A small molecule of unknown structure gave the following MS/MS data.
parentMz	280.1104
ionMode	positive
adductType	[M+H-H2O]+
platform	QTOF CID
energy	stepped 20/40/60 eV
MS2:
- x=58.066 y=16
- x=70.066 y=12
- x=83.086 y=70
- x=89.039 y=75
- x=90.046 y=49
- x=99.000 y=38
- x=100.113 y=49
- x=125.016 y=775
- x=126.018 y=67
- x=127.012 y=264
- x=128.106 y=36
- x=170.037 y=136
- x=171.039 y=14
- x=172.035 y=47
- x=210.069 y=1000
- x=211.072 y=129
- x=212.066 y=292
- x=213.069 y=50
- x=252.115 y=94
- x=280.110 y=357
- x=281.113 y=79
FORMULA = C15H20ClNO3
GROUPS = carboxylic acid, amide, benzene ring, aryl chloride
NAME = 3-[2-(3-chlorophenyl)acetamido]-2,2,3-trimethylbutanoic acid
SMILES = CC(C)(NC(=O)Cc1cccc(Cl)c1)C(C)(C)C(=O)O
